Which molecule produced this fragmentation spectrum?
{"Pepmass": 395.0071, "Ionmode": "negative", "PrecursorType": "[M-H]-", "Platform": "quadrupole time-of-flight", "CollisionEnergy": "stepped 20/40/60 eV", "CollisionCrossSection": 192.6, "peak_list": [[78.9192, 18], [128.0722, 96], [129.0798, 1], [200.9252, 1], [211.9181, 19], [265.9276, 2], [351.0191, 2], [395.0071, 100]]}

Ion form [M-H]-; neutral M computed as 395.0071 + 1.0073 = 396.0144.
Elemental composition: C16H17BrN2O3S, +0.1 ppm, RDBE 9.
MS2 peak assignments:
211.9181 C7H3BrNS-, loss of C9H13NO3
128.0722 C6H10NO2-, loss of C10H6BrNOS
78.9192 Br-, loss of C16H16N2O3S; bromide
Fragment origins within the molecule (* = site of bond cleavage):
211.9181 *c1nc2cc(Br)ccc2s1
128.0722 *N1CCC(C(=O)O)CC1
Everything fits O=C(O)C1CCN(C(=O)CCc2nc3cc(Br)ccc3s2)CC1, a C16H17BrN2O3S molecule.
